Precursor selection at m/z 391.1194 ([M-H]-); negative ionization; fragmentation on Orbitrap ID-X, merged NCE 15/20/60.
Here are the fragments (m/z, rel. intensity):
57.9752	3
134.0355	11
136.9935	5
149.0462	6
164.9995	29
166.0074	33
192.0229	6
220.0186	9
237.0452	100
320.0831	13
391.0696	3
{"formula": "C16H20N6O4S", "smiles": "c1(-c2nnc(SC(C)C(=O)NC(=O)NC3CC3)n2CCC(N)=O)ccco1"}
